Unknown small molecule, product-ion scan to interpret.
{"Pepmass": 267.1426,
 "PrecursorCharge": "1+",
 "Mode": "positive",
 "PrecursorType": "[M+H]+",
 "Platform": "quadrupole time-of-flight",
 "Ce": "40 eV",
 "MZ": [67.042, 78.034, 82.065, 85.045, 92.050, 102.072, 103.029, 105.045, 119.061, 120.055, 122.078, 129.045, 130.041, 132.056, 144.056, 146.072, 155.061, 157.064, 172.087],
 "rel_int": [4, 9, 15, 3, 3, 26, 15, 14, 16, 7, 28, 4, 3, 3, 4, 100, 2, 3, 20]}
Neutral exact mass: 266.1343. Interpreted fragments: 146.072 C8H8N3+; 122.078 C5H10F2N+; 102.072 C5H9FN+. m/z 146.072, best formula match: C8H8N3+. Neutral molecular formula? C13H16F2N4. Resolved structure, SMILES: c1ccc(C#N)c(N2CCN(CC(C)(F)F)CC2)n1.
